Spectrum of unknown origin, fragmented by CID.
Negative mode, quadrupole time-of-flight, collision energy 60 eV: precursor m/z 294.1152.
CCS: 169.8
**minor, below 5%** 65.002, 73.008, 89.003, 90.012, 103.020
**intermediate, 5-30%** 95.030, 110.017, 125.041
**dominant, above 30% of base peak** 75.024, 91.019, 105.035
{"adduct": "[M-H]-", "precursor_ion": "C15H17FNO4-", "formula": "C15H18FNO4", "name": "3-[N-cyclopropyl-1-(2-fluoro-3-methoxyphenyl)formamido]-2-methylpropanoic acid", "smiles": "c1(OC)cccc(C(=O)N(CC(C)C(=O)O)C2CC2)c1F"}
